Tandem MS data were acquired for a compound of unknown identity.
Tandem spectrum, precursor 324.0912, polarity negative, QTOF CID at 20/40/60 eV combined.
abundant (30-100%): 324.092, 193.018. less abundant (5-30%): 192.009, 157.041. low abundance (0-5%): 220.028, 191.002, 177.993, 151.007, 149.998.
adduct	[M-H]-
formula	C18H16ClN3O
smiles	O=c1[nH]c(CN2CCc3ccccc3C2)nc2cc(Cl)ccc12
